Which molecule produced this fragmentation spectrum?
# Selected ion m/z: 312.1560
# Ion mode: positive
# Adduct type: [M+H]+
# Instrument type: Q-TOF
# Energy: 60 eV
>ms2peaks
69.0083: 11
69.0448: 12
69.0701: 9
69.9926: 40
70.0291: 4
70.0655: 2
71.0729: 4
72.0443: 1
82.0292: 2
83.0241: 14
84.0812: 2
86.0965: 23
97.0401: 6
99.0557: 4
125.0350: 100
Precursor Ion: C14H22N3O5+
Fragments: 125.0350 C5H5N2O2+; 86.0965 C5H12N+; 69.9926 C2NO2+
Formula: C14H21N3O5
Smiles: CCOC(=O)C(C)(NC(=O)C(=O)Nc1cc(C)on1)C(C)C
